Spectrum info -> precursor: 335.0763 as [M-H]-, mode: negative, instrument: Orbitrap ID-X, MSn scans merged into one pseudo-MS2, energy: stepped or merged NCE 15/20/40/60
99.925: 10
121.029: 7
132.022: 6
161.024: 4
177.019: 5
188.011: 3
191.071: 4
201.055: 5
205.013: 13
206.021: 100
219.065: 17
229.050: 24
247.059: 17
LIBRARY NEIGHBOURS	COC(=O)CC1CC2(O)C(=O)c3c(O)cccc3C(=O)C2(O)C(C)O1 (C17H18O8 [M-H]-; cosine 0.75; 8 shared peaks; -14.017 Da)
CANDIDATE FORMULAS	C10H17N4O7P (+0.3 ppm), C8H11F3N10S (-1.5 ppm), C9H17Cl2F3N6 (-2.4 ppm), C16H16O8 (-2.8 ppm), C20H16O3S (+4.6 ppm); 48 CHNOPSFCl formulas within 5 ppm
FORMULA	C16H16O8
SMILES	CC1OC(CC(=O)O)CC2(O)C(=O)c3cccc(O)c3C(=O)C12O
NAME	Nanaomycin F
